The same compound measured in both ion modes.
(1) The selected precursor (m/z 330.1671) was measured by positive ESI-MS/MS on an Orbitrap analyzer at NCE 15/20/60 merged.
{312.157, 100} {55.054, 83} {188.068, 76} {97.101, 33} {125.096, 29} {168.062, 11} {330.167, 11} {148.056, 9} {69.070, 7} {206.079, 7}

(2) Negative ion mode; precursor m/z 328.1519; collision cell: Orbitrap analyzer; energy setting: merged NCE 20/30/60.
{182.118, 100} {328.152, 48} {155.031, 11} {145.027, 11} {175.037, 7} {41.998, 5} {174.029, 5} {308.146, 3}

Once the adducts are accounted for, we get 329.1598 from 330.1671 as [M+H]+; 329.1592 from 328.1519 as [M-H]-.
Q: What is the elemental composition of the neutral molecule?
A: C17H22F3NO2
Q: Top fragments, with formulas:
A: from the [M+H]+ precursor, 312.157 C17H21F3NO+; 188.068 C9H9F3N+; 125.096 C8H13O+; 97.101 C7H13+; 55.054 C4H7+
Q: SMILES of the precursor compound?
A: O=C(CC1CCCCC1)NCC(O)c1ccc(C(F)(F)F)cc1
